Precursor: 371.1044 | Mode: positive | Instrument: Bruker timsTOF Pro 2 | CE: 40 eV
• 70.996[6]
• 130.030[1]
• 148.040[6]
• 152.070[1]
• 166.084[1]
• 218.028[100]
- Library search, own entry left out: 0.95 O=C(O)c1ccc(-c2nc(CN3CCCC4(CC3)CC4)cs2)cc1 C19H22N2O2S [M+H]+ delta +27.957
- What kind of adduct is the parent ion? [M+H]+
- Formulas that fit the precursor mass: C19H21ClF2OS (+0.4 ppm), C17H17F3N2O2S (+2.3 ppm), C18H20ClFO5 (-3.3 ppm), C17H23O5PS (-8.8 ppm); 147 CHNOPSFCl formulas within 10 ppm
- Formula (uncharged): C17H17F3N2O2S
- Report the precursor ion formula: C17H18F3N2O2S+
- Can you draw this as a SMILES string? O=C(O)c1ccc(-c2nc(CN3CCC(C(F)(F)F)CC3)cs2)cc1
